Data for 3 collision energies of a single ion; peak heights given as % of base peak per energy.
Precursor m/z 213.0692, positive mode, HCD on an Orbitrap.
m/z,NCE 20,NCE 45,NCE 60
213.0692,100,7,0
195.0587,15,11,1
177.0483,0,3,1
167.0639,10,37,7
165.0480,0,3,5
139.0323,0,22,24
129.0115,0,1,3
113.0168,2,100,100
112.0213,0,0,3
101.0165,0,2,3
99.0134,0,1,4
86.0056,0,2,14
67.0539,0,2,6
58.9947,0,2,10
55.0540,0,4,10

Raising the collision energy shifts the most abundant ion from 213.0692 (C9H13N2O2S+) to 113.0168 (C4H5N2S+).
ADDUCT: [M+H]+
FRAGMENTS: 195.0587 C9H11N2OS+, 167.0639 C8H11N2S+, 139.0323 C6H7N2S+, 113.0168 C4H5N2S+, 86.0056 C3H4NS+, 55.0540 C4H7+
FORMULA: C9H12N2O2S
SMILES: O=C(O)C1CCN(c2nccs2)CC1
